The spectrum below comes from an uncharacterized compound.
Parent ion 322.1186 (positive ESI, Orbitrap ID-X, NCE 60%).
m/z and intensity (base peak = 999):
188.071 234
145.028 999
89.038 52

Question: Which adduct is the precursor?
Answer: [M+H]+
Question: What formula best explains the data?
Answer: C18H15N3O3
Question: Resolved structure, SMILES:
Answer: c1c(C(=O)NCCn2cc(-c3ccco3)cn2)oc2ccccc12
